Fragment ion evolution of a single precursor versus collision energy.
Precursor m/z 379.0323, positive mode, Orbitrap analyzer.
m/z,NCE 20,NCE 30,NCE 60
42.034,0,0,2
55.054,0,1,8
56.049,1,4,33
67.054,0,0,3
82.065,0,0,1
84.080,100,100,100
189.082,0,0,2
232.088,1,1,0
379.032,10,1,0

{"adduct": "[M+H]+", "fragments": "84.080 C5H10N+, 56.049 C3H6N+", "formula": "C13H19BrN2O4S", "smiles": "C1CNCC(NS(=O)(=O)c2cc(OC)c(Br)cc2OC)C1"}
